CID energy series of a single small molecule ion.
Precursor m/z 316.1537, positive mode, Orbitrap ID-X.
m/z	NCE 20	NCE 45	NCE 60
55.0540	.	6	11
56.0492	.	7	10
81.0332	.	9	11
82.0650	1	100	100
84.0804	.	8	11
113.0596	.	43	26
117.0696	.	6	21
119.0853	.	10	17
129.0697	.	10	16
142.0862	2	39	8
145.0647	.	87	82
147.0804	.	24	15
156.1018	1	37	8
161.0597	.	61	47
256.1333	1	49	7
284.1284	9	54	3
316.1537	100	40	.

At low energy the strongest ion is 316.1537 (C18H22NO4+), but at high energy 82.0650 (C5H8N+) outgrows it.
Adduct: [M+H]+
Formula: C18H21NO4
Class: Phenylpropanoids and polyketides > Coumarins and derivatives
Smiles: c1c(CN2CCC(C(=O)OC)CC2)c2ccc(C)cc2oc1=O
